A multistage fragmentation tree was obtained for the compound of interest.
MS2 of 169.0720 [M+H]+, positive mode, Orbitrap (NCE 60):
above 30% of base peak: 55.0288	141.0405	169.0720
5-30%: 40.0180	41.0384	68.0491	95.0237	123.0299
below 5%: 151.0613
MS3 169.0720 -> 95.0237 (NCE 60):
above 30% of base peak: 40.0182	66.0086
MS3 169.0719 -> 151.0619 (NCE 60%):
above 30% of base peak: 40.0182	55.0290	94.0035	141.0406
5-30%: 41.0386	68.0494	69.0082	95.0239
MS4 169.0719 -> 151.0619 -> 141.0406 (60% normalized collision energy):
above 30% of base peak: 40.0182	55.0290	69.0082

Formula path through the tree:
C6H9N4O2+ -(C2H6N2O)-> C4H3N2O+
C6H9N4O2+ -(H2O)-> C6H7N4O+
{"formula": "C6H8N4O2", "smiles": "O=C(O)C1=NC2=NCCCN2N1"}
